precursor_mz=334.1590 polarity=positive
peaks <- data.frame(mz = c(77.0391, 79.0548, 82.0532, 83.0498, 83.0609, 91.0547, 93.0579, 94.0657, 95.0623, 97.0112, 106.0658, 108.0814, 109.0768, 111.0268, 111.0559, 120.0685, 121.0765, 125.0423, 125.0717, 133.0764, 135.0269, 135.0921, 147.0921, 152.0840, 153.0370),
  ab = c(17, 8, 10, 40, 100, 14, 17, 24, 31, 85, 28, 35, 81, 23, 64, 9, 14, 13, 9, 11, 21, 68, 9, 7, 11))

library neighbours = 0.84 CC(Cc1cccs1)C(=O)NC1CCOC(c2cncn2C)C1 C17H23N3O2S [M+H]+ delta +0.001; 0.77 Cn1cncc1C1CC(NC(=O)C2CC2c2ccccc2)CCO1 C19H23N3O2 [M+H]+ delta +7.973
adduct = [M+H]+
formula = C17H23N3O2S
smiles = Cn1cncc1C1CC(NC(=O)CCCc2cccs2)CCO1
instrument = Bruker timsTOF Pro 2
collision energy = 60 eV
ccs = 183.1
